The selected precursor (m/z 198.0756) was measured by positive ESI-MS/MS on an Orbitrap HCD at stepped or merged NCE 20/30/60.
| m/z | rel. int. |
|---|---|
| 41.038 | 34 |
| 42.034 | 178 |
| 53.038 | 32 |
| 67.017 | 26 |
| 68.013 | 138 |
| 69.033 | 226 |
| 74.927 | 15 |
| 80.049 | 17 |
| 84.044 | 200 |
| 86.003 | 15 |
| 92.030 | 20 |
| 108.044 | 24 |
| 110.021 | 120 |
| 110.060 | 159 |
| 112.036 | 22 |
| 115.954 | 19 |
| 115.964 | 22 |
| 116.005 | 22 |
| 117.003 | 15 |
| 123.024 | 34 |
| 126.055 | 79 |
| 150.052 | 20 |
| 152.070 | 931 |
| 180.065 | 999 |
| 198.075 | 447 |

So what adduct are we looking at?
[M+H]+
MolecularFormula:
C9H11NO4
Write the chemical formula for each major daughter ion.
180.065 C9H10NO3+; 152.070 C8H10NO2+; 126.055 C6H8NO2+; 110.060 C6H8NO+; 84.044 C4H6NO+; 41.038 C3H5+
Parent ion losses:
H2O (water) to 180.065, CH2O2 (formic acid (or H2O + CO)) to 152.070
Which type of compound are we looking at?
Organic acids and derivatives / Carboxylic acids and derivatives
Name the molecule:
2-(4-hydroxy-6-methyl-2-oxopyridin-1(2H)-yl)propanoic acid
Structure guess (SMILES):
Cc1cc(O)cc(=O)n1C(C)C(=O)O
